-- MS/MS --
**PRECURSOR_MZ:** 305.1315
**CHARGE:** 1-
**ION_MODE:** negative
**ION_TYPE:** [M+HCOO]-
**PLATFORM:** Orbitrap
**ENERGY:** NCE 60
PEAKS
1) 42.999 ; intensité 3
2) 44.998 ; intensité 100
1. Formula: C13H17BN2O3
2. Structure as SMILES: Cc1ccc2c(cnn2C2CCCCO2)c1B(O)O
3. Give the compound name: [5-Methyl-1-(oxan-2-yl)-1H-indazol-4-yl]boronic acid
